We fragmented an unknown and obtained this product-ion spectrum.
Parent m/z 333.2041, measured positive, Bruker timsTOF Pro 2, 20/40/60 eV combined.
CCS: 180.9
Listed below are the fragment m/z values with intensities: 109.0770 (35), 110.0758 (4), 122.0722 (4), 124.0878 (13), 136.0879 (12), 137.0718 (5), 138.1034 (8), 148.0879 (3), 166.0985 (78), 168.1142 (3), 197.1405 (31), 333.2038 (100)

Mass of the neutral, [M+H]+ basis: 333.2041 - 1.0073 = 332.1968 Da
28 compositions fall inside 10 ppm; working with C16H24N6O2 (+2.3 ppm; RDBE 8).
Fragment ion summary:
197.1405 C9H17N4O+, loss of C7H8N2O
166.0985 C8H12N3O+, loss of C8H13N3O
136.0879 C7H10N3+, loss of C9H15N3O2
124.0878 C6H10N3+, loss of C10H15N3O2
109.0770 C6H9N2+, loss of C10H16N4O2
Annotated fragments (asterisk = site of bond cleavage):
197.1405 *N(C)CC1OCCC1c1nc(C)n[nH]1
124.0878 *CCC(*)c1nc(C)n[nH]1
109.0770 *Cc1c(C)n[nH]c1C
Annotation: Cc1n[nH]c(C2CCOC2CN(C)C(=O)Cc2c(C)n[nH]c2C)n1, C16H24N6O2
